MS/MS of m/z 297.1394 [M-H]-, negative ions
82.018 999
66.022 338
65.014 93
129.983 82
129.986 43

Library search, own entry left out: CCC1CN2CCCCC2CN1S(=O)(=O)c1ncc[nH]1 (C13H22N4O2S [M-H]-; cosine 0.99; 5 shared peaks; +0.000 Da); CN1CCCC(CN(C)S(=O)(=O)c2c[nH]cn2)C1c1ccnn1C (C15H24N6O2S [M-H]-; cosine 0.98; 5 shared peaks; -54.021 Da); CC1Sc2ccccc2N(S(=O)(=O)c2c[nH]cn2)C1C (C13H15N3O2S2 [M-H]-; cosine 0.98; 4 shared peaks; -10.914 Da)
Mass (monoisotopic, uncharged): 298.1463
Which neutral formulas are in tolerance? C14H28Cl2O2 (+0.1 ppm), C13H28ClO3P (+0.7 ppm), C13H22N4O2S (+1.1 ppm); 25 CHNOPSFCl formulas within 10 ppm
What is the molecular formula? C13H22N4O2S
Annotate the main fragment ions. 129.983 C3H2N2O2S-; 66.022 C3H2N2-; 65.014 C3HN2-
Identify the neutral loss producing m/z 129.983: C10H19N2
Compound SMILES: O=S(=O)(c1ncc[nH]1)N1CCCC1CN1CCCCC1
Which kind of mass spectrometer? Bruker timsTOF Pro 2
Energy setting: 60 eV
CCS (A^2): 171.2
